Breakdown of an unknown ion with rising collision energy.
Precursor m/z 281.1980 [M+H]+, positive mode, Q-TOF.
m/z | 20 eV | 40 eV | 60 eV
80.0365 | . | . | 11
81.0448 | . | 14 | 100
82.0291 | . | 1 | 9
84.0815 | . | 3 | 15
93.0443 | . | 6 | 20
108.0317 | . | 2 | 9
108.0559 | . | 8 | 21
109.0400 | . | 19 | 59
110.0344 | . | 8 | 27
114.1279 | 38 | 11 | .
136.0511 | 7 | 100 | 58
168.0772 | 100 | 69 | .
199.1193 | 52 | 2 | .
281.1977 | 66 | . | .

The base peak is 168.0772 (C7H10N3O2+) when the collision energy is low and 81.0448 (C4H5N2+) when it is high.
Q: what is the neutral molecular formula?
C14H24N4O2
What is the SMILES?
COCCn1cc(NC(=O)N(C)C(C)C2(C)CC2)cn1
